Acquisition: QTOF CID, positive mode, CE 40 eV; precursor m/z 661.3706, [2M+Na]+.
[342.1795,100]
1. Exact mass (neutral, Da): 319.1896
2. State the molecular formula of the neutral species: C17H25N3O3
